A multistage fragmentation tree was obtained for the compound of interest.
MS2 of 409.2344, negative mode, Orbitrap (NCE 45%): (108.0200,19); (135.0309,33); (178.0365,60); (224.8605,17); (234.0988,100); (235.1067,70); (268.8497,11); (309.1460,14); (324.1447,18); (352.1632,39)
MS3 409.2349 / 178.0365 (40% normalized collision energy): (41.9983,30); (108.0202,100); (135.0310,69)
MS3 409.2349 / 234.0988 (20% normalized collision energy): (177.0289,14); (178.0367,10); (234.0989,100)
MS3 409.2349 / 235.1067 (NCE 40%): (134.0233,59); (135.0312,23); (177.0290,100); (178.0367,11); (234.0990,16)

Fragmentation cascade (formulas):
C22H29N6O2-, minus C16H25N gives C6H4N5O2-
C22H29N6O2-, minus C12H17N gives C10H12N5O2-
C22H29N6O2-, minus C12H16N gives C10H13N5O2-
adduct	[M-H]-
formula	C22H30N6O2
smiles	CCCCOc1nc(N)c2c(n1)N(Cc1cccc(CN3CCCC3)c1)CC(=O)N2
name	Vesatolimod
